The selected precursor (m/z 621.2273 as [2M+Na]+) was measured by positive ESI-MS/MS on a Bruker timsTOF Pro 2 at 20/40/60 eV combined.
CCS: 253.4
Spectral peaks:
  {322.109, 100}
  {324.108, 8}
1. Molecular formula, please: C14H21NO4S
2. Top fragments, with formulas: 322.109 C14H21NNaO4S+
